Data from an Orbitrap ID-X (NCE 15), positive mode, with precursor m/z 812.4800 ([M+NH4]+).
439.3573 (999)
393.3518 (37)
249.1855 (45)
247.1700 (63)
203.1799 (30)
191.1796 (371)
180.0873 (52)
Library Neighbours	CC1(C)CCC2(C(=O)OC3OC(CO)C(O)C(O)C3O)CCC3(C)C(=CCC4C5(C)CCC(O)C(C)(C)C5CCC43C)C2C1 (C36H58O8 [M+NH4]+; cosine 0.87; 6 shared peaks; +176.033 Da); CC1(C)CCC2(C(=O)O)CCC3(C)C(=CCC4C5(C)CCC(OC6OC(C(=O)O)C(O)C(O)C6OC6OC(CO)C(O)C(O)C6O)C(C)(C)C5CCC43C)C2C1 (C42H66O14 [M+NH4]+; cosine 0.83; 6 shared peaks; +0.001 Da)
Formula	C42H66O14
Np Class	Terpenoids; Triterpenoids
Name	Wedelin
Smiles	CC1(C)CCC2(C(=O)OC3OC(CO)C(O)C(O)C3O)CCC3(C)C(=CCC4C5(C)CCC(OC6OC(C(=O)O)C(O)C(O)C6O)C(C)(C)C5CCC43C)C2C1
Reported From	Panax japonicus, Chenopodium quinoa, Panax stipuleanatus and 3 more
